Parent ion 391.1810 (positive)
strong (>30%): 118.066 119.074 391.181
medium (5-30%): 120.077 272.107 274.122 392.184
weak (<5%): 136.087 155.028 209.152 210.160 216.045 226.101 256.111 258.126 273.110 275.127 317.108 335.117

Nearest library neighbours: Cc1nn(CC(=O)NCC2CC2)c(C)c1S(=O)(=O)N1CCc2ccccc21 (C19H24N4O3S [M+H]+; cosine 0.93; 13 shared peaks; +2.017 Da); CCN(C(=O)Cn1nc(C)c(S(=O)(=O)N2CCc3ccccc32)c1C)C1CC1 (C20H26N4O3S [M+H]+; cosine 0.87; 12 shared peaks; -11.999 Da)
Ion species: [M+H]+
Which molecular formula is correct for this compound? C19H26N4O3S
MS2 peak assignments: 210.160 C11H20N3O+, 119.074 C8H9N+, 118.066 C8H8N+
Sum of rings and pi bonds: 9
Which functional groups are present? amide; aniline nitrogen; sulfonamide; benzene ring; pyrazole
Give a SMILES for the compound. CCC(C)NC(=O)Cn1nc(C)c(S(=O)(=O)N2CCc3ccccc32)c1C
Which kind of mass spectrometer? Bruker timsTOF Pro 2
Collision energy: 20 eV
Collision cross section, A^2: 196.8
